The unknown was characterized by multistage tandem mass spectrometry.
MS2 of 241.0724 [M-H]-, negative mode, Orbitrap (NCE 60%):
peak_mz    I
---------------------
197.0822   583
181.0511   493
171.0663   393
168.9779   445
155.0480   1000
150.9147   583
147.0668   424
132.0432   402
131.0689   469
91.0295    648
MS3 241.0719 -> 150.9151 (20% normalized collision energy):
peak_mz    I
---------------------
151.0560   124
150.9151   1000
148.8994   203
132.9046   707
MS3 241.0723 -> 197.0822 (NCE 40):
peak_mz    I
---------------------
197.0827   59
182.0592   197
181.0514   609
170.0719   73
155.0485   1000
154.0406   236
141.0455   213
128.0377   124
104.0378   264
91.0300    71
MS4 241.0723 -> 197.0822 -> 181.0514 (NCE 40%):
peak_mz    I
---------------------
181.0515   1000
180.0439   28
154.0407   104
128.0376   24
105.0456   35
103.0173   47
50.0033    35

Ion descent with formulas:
C12H9N4O2- -(CO2)-> C11H9N4- -(CH4)-> C10H5N4-
{"formula": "C12H10N4O2", "smiles": "n1(C)cc(-c2cn3ccc(C(=O)O)cc3n2)cn1"}
